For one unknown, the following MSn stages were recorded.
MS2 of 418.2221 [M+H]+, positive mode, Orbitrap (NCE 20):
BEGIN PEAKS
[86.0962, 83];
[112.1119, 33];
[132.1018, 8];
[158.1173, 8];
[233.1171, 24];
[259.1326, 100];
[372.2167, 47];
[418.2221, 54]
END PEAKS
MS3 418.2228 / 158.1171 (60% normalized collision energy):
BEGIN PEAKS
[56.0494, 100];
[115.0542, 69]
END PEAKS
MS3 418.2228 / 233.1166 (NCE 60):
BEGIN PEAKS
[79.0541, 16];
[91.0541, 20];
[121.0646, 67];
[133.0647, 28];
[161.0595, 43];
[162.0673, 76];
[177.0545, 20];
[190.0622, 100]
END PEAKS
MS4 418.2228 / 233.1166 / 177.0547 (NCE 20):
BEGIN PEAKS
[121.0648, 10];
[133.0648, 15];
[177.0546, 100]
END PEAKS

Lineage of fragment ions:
C23H32NO6+, minus C15H16O4 gives C8H16NO2+
C23H32NO6+, minus C9H15NO3 gives C14H17O3+, minus C4H8 gives C10H9O3+
FORMULA: C23H31NO6
CLASS: Organic acids and derivatives / Carboxylic acids and derivatives
SMILES: CCCCc1cc(=O)oc2c(C)c(OC(C)C(=O)NC(CC(C)C)C(=O)O)ccc12
NAME: EiM07-16987
